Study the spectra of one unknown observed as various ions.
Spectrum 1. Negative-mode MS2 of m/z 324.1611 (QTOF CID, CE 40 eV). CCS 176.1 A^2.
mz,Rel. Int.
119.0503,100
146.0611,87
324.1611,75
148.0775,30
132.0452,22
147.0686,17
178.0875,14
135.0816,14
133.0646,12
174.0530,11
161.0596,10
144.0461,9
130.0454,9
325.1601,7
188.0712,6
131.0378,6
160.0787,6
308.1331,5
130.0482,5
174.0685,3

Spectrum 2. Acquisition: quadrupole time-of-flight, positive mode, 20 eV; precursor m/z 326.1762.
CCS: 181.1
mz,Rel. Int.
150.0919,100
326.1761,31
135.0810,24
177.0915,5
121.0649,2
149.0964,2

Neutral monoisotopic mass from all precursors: 325.1684 from 324.1611 as [M-H]-; 325.1689 from 326.1762 as [M+H]+.
formula: C20H23NO3
fragments: from the [M-H]- precursor, 148.0775 C9H10NO-; 147.0686 C9H9NO-; 146.0611 C9H8NO-; 132.0452 C8H6NO-; 119.0503 C8H7O-
smiles: c12cc(O)ccc1CCN(C(=O)CC(C)c1cccc(OC)c1)C2
name: 1-(7-hydroxy-1,2,3,4-tetrahydroisoquinolin-2-yl)-3-(3-methoxyphenyl)butan-1-one
